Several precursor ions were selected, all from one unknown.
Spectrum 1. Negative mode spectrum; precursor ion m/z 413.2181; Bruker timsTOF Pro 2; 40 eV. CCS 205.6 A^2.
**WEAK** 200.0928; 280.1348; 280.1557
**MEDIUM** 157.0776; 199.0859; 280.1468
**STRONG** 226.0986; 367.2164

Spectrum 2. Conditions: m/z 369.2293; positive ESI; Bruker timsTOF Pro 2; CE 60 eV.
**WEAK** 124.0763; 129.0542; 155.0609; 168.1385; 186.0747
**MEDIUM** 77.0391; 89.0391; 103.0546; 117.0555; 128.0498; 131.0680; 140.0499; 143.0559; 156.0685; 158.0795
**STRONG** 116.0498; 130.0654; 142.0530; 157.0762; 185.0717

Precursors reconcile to 368.2199 from 413.2181 as [M+HCOO]-; 368.2220 from 369.2293 as [M+H]+.
Formula: C21H28N4O2
Fragments: from the [M+H]+ precursor, 185.0717 C11H9N2O+; 157.0762 C10H9N2+; 142.0530 C9H6N2+; 130.0654 C9H8N+; 116.0498 C8H6N+
Smiles: Cn1cc(-c2cccc(C(=O)NC3CC(N4CCOCC4)C3(C)C)c2)cn1
Name: N-[2,2-dimethyl-3-(morpholin-4-yl)cyclobutyl]-3-(1-methyl-1H-pyrazol-4-yl)benzamide
